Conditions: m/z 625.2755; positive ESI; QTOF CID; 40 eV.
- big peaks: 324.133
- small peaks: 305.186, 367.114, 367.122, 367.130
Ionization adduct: [2M+Na]+. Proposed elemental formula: C16H19N3O3.
